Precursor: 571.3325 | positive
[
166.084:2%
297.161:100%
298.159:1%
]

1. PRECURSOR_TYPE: [2M+Na]+
2. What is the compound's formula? C13H26N2O2S
3. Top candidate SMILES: CC1(CNC(=O)NC(COC)C(C)C)CCCS1
4. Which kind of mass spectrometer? Bruker timsTOF Pro 2
5. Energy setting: 60 eV
6. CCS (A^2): 241.6
